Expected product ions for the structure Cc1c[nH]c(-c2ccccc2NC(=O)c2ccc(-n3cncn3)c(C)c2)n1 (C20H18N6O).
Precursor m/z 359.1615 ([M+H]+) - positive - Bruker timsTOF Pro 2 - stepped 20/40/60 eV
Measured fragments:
186.067 100
359.162 70
104.050 35
341.151 20
159.056 19
131.061 13
132.045 13
77.038 10
158.072 8
78.034 5
89.039 4
CCS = 194.1
